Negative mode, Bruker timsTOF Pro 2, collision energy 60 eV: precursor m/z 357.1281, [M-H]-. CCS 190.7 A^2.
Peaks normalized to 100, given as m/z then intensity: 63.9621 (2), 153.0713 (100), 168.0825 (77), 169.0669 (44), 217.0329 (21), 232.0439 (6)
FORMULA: C19H22N2O3S
SMILES: c1cc(-c2ccccc2)ccc1S(=O)(=O)NC1CCCCC1C(N)=O
